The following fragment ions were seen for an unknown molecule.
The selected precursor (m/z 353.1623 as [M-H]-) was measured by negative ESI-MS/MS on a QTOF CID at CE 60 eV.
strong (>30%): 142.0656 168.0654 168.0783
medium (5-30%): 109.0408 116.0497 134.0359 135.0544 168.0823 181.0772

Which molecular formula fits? C19H22N4O3
Proposed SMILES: COC1CC(c2nc(C)no2)N(C(=O)CCc2ccc3[nH]ccc3c2)C1
